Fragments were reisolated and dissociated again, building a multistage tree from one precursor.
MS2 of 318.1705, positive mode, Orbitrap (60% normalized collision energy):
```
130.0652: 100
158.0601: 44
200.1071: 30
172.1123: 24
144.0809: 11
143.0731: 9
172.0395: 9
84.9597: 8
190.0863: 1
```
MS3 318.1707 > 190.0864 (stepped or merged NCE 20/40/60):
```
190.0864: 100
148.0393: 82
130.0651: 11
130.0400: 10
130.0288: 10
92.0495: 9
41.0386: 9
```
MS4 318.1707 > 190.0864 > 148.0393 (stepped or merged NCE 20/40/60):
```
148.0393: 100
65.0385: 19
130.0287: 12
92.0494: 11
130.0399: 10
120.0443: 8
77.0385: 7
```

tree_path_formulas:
C18H24NO4+ -(C7H12O2)-> C11H12NO2+ -(C3H6)-> C8H6NO2+
Which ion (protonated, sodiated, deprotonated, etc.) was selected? [M+H]+. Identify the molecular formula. C18H23NO4. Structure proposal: CCCN1C(=O)C(O)(C2COC(C)(C)CC2=O)c2ccccc21.
